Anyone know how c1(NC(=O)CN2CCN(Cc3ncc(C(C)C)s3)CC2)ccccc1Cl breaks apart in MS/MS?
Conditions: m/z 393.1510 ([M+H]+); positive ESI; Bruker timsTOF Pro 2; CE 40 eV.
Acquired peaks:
98.084  100 [C5H10N2+]
111.092  93 [C6H11N2+]
266.107  75 [C13H17ClN3O+]
140.054  45 [C7H10NS+]
99.092  35 [C5H11N2+]
113.043  33
97.076  21 [C5H9N2+]
192.021  14 [C10H7ClNO+]
238.138  9 [C12H20N3S+]
140.026  8 [C7H7ClN+]
79.054  7 [C6H7+]
83.061  6 [C4H7N2+]
251.083  5 [C12H14ClN3O+]
139.087  5 [C7H11N2O+]
195.095  4 [C10H15N2S+]
77.039  4 [C6H5+]
154.070  3 [C8H12NS+]
166.005  3 [C8H5ClNO+]
82.065  3 [C5H8N+]
223.064  3 [C11H12ClN2O+]
Ion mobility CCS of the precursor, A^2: 199.0
